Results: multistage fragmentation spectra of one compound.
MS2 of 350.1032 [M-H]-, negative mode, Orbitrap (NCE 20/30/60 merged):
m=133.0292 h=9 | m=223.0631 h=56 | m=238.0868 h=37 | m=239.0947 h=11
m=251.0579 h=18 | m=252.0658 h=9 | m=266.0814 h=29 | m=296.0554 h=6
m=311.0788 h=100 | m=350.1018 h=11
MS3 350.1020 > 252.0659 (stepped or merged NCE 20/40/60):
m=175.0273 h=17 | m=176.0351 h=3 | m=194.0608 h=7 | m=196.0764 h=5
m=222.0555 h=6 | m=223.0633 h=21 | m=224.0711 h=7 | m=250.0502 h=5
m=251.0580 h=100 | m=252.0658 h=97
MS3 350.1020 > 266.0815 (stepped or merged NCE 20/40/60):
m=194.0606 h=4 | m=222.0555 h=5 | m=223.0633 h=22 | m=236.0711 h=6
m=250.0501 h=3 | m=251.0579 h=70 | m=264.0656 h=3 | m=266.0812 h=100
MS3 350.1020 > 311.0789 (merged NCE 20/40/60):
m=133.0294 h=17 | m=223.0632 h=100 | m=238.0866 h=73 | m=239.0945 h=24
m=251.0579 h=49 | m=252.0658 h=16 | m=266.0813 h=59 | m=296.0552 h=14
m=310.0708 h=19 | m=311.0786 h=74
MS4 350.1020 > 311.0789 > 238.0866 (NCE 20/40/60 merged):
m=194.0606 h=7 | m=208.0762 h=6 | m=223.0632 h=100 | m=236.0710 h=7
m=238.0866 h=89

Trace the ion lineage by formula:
C20H16NO5- -(C5H6O2)-> C15H10NO3-
C20H16NO5- -(C4H4O2)-> C16H12NO3-
C20H16NO5- -(C3H3)-> C17H13NO5- -(C2HO3)-> C15H12NO2-
{"formula": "C20H17NO5", "smiles": "C#CCOc1ccc(C=CC(=O)Nc2ccccc2C(=O)O)cc1OC"}
